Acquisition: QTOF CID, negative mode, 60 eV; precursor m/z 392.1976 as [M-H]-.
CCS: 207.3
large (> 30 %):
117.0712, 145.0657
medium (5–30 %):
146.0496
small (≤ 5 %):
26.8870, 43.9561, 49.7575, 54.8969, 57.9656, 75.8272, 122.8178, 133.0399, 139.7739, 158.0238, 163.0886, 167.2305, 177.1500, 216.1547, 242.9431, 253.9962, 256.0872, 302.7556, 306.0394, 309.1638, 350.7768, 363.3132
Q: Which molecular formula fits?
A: C23H27N3O3
Q: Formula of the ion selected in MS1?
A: C23H26N3O3-
Q: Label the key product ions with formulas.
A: 146.0496 C8H6N2O-; 145.0657 C10H9O-; 117.0712 C9H9-
Q: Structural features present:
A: amide; benzene ring; piperidine; furan
Q: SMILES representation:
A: Cc1c(C(=O)NCCC2CCCN(C(=O)c3ccc[nH]3)C2)oc2c(C)cccc12
